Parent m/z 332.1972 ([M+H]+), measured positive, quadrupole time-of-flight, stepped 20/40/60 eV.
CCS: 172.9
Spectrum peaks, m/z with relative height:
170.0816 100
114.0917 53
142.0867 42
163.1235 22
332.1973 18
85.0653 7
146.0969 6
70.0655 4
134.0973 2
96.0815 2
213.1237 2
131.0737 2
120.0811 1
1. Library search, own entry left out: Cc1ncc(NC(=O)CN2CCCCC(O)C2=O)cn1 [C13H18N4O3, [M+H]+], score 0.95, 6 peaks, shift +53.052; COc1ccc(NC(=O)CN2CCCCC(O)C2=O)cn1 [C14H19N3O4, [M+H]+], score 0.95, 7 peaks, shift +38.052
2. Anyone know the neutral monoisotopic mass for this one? 331.1896
3. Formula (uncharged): C18H25N3O3
4. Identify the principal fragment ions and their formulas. 170.0816 C8H12NO3+; 163.1235 C10H15N2+; 142.0867 C7H12NO2+; 114.0917 C6H12NO+; 85.0653 C5H9O+
5. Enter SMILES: CN1CCN(C(=O)CN2CCCCC(O)C2=O)Cc2ccccc21
